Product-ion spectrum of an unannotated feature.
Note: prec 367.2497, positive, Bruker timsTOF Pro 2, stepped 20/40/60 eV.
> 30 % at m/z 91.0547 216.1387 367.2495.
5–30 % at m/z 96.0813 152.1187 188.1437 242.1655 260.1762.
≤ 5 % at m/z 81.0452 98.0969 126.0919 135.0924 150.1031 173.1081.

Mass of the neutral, [M+H]+ basis: 367.2497 - 1.0073 = 366.2424 Da
Mass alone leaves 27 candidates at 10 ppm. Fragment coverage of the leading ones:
C22H30N4O +1.3 ppm, 100%
C19H31FN4O2 -1.9 ppm, 93%
C12H28F2N10O +2.4 ppm, 63%
C20H35N2O2P -3.3 ppm, 82%
C19H34N4OS -7.9 ppm, 93%
Going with C22H30N4O here - most fragments fit it, +1.3 ppm off, RDBE 10.
Assigned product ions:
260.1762 C15H22N3O+, loss of C7H9N
242.1655 C15H20N3+, loss of C7H11NO
216.1387 C14H18NO+, loss of C8H13N3
188.1437 C13H18N+, loss of C9H13N3O
152.1187 C8H14N3+, loss of C14H17NO
135.0924 C8H11N2+, loss of C14H20N2O
98.0969 C6H12N+, loss of C16H19N3O
96.0813 C6H10N+, loss of C16H21N3O
91.0547 C7H7+, loss of C15H24N4O; benzyl/tropylium
Annotation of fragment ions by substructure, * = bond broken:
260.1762 *CCC(C)(CC*)C(=O)N1CCCC(c2ccn[nH]2)C1
216.1387 *C(=O)C1(C)CCN(Cc2ccccc2)CC1
188.1437 *C1(C)CCN(Cc2ccccc2)CC1
152.1187 *N1CCCC(c2ccn[nH]2)C1
Solution: 1-benzyl-4-methyl-4-[3-(1H-pyrazol-5-yl)piperidine-1-carbonyl]piperidine (C22H30N4O), SMILES CC1(C(=O)N2CCCC(c3ccn[nH]3)C2)CCN(Cc2ccccc2)CC1.
Chiral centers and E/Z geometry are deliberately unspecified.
